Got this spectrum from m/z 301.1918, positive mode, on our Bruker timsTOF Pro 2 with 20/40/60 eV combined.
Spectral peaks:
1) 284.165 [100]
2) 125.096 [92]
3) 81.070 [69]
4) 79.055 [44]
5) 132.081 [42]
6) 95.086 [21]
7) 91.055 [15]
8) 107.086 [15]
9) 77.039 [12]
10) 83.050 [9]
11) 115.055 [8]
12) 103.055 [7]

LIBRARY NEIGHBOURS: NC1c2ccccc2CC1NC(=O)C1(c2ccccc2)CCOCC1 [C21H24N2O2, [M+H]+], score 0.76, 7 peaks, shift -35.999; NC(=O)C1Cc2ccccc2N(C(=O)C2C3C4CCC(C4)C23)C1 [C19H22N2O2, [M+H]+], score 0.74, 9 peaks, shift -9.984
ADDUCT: [M+H]+
FORMULA: C18H24N2O2
FRAGMENTS: 284.165 C18H22NO2+; 132.081 C9H10N+; 125.096 C8H13O+; 81.070 C6H9+; 79.055 C6H7+
SMILES: NC1c2ccccc2CC1NC(=O)C1(C2CC2)CCOCC1
